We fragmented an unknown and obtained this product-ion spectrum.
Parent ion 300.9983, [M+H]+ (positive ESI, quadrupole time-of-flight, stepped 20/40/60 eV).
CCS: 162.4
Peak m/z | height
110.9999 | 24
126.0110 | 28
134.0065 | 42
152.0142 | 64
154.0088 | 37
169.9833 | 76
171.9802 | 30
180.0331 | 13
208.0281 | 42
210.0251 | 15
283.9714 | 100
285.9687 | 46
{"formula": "C10H9ClN4OS2", "smiles": "c1(Cl)ccccc1Nc1nnc(SCC(N)=O)s1"}
